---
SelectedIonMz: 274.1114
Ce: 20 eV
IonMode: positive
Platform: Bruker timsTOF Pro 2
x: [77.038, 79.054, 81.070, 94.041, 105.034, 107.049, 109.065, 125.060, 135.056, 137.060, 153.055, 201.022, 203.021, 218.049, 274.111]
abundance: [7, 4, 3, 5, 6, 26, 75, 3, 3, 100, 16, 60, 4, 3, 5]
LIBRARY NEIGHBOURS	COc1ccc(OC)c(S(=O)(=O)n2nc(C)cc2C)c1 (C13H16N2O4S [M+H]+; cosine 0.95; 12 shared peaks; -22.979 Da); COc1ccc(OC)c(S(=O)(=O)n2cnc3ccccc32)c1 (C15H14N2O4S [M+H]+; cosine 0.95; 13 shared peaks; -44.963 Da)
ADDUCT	[M+H]+
CANDIDATE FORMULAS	C12H19NO4S (+2.4 ppm), C15H16ClN3 (+3.1 ppm), C9H17F2NO6 (+6.3 ppm), C10H22ClFNO2P (-7.1 ppm), C16H11N5 (+9.8 ppm); 22 CHNOPSFCl formulas within 10 ppm
FORMULA	C12H19NO4S
PRECURSOR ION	C12H20NO4S+
GROUPS	methoxy, sulfonamide, benzene ring
SMILES	COc1ccc(OC)c(S(=O)(=O)NCC(C)C)c1
